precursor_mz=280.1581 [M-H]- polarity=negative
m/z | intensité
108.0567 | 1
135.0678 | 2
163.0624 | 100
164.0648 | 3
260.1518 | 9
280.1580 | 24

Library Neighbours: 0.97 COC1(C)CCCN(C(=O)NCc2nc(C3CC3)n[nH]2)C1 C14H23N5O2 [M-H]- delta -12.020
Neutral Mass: 281.1652
Formula: C13H20FN5O
Fragments: 260.1518 C13H18N5O-; 163.0624 C7H7N4O-
Groups: urea; piperidine
Smiles: CC1(F)CCCN(C(=O)NCc2nc(C3CC3)n[nH]2)C1
Instrument: Bruker timsTOF Pro 2
Collision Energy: 20/40/60 eV combined
Ccs: 173.5
